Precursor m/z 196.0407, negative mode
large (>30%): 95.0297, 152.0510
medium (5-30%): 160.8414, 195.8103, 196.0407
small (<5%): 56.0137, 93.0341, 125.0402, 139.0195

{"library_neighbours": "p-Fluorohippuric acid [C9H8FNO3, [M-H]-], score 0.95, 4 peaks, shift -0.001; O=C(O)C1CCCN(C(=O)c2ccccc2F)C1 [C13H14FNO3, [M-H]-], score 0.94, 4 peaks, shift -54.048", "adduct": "[M-H]-", "formula": "C9H8FNO3", "fragments": "152.0510 C8H7FNO-; 95.0297 C6H4F-", "rdbe": "6", "name": "(3-Fluoro-benzoylamino)-acetic acid", "smiles": "OC(=O)CNC(=O)c1cccc(F)c1", "instrument": "Orbitrap ID-X", "collision_energy": "NCE 20%"}
